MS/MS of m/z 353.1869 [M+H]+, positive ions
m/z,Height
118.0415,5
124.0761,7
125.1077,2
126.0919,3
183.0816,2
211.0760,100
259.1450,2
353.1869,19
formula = C21H24N2O3
precursor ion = C21H25N2O3+
fragments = 211.0760 C14H11O2+; 124.0761 C7H10NO+; 118.0415 C8H6O+
smiles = CC(=O)N1CCC(NC(=O)c2ccc(COc3ccccc3)cc2)CC1
name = N-(1-acetylpiperidin-4-yl)-4-(phenoxymethyl)benzamide
instrument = Bruker timsTOF Pro 2
collision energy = 20 eV
ccs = 198.6
